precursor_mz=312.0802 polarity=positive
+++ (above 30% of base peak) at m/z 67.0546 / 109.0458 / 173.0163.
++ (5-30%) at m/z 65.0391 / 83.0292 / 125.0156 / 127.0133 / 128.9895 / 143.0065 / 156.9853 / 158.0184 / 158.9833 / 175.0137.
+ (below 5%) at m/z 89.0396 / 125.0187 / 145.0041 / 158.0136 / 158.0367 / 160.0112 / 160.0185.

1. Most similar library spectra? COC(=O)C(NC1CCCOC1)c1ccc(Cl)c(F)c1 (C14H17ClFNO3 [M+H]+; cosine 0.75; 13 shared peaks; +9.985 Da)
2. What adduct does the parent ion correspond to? [M+H]+
3. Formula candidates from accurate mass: C15H15ClFNO3 (+1.5 ppm), C14H15FNO4P (+2.1 ppm), C16H10FN3O3 (+7.4 ppm), C12H13N3O7 (-7.8 ppm), C13H14ClF4NO (+9.4 ppm); 59 CHNOPSFCl formulas within 10 ppm
4. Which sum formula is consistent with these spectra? C15H15ClFNO3
5. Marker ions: 125.0156 = chlorobenzyl, 109.0458 = fluorobenzyl
6. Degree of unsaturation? 8
7. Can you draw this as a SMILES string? COC(=O)C(NC(=O)C1CC=CC1)c1ccc(Cl)c(F)c1
8. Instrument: Bruker timsTOF Pro 2
9. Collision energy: 60 eV
10. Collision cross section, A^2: 170.2
